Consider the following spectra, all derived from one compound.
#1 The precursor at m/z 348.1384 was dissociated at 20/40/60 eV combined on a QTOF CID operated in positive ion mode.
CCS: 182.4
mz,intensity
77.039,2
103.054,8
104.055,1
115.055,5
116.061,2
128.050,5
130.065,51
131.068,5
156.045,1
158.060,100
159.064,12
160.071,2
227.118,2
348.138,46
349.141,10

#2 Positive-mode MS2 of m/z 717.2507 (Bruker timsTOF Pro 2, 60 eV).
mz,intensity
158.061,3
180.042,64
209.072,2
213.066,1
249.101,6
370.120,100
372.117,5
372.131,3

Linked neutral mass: 347.1311 from 348.1384 as [M+H]+, 347.1307 from 717.2507 as [2M+Na]+
FORMULA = C17H21N3O3S
FRAGMENTS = from the [2M+Na]+ precursor, 370.120 C17H21N3NaO3S+; 249.101 C14H14N2NaO+; 180.042 C10H7NNaO+; 158.061 C5H13NNaOS+
NAME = N-cyclopropyl-1-[(2-oxo-1,2-dihydroquinolin-3-yl)methyl]pyrrolidine-3-sulfonamide
SMILES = O=c1[nH]c2ccccc2cc1CN1CCC(S(=O)(=O)NC2CC2)C1
